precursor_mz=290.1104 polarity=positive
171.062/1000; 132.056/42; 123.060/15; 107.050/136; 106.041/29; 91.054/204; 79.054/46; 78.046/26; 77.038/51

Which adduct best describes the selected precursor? [M+H]+
Identify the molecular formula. C15H13F2N3O
Calculated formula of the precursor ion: C15H14F2N3O+
What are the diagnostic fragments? 91.054 = benzyl/tropylium, 77.038 = phenyl
Annotation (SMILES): C(Oc1cccc(CNc2cc(C#N)ccn2)c1)C(F)F
Which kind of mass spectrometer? Bruker timsTOF Pro 2
Which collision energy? 40 eV
CCS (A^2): 165.1
